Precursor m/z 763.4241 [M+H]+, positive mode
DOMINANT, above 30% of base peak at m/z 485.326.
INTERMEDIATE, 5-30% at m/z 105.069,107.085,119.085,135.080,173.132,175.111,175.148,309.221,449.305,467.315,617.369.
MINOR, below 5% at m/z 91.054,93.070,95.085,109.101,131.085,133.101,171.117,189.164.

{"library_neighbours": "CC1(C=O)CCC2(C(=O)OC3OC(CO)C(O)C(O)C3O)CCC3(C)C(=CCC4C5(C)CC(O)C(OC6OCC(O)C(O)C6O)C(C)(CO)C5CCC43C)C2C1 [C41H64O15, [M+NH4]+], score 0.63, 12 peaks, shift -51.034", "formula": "C41H62O13", "fragments": "485.326 C30H45O5+, 467.315 C30H43O4+, 105.069 C8H9+", "class": "Steroids and steroid derivatives", "np_class": "Terpenoids; Triterpenoids", "smiles": "CC(C)C1=CC(=O)C(C)(C2C(O)CC3(C)C4CC=C5C(CCC(OC6OCC(O)C(O)C6OC6OC(C)C(O)C(O)C6O)C5(C)C)C4(C)C(=O)CC23C)O1", "name": "Picfeltarraenin IA", "reported_from": "Picria felterrae", "instrument": "Orbitrap ID-X, MSn scans merged into one pseudo-MS2", "collision_energy": "merged NCE 15/20/40/60"}
